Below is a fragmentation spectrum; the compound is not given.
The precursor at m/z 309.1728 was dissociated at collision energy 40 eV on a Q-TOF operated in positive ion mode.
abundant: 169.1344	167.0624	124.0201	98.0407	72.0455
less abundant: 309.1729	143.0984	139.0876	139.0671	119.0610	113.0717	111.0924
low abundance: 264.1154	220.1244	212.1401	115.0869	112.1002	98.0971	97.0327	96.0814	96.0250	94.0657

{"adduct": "[M+H]+", "neutral_mass": "308.1649", "precursor_ion": "C15H22FN4O2+", "fragments": "124.0201 C6H3FNO+, 98.0407 C5H5FN+, 72.0455 C3H6NO+", "formula": "C15H21FN4O2", "rdbe": "7", "groups": "amide, urea, pyridine, piperazine, aryl fluoride", "name": "4-(3-fluoropyridine-4-carbonyl)-N,N,3,3-tetramethylpiperazine-1-carboxamide", "smiles": "CN(C)C(=O)N1CCN(C(=O)c2ccncc2F)C(C)(C)C1"}
